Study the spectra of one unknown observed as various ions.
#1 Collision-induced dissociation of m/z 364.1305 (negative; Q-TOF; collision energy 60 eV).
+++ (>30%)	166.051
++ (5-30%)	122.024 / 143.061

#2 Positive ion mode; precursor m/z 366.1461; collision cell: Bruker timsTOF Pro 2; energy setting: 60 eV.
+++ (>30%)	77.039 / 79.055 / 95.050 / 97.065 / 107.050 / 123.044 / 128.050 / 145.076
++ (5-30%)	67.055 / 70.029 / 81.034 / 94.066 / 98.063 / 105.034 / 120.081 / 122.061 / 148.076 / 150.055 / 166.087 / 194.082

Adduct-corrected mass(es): 365.1378 from 364.1305 as [M-H]-, 365.1388 from 366.1461 as [M+H]+.
Question: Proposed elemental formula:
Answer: C20H19N3O4
Question: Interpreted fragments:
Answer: from the [M+H]+ precursor, 145.076 C9H9N2+, 128.050 C9H6N+, 107.050 C7H7O+, 95.050 C6H7O+, 79.055 C6H7+
Question: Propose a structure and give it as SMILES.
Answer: C(C)(C(=O)Nc1ccc2ccccc2n1)N1C(=O)C2C3CCC(O3)C2C1=O
